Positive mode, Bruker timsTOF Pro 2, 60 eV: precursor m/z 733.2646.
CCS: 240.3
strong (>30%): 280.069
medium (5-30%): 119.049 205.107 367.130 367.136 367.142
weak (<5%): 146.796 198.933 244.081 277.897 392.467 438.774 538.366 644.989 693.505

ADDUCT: [2M+H]+
FORMULA: C17H17F3N4O2
FRAGMENTS: 280.069 C13H9F3N3O+, 119.049 C8H7O+
SMILES: O=C(c1cccc(CNc2nccc(C(F)(F)F)n2)c1)N1CCOCC1
NAME: N-{[3-(morpholine-4-carbonyl)phenyl]methyl}-4-(trifluoromethyl)pyrimidin-2-amine
